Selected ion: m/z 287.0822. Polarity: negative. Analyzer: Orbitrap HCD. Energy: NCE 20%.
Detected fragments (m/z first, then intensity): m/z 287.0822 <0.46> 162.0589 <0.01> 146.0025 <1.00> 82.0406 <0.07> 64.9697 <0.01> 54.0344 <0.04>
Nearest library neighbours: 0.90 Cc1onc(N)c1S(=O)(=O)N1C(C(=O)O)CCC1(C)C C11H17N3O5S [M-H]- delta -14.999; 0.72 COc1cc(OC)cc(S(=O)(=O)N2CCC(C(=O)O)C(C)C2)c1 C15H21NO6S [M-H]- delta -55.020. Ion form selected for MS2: [M-H]-. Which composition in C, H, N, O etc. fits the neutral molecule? C10H16N4O4S. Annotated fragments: 146.0025 C3H4N3O2S-; 82.0406 C3H4N3-; 54.0344 C3H4N-. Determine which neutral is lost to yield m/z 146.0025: C7H11NO2. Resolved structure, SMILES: Cn1nncc1S(=O)(=O)N1CCC(C)(C)C1C(=O)O.
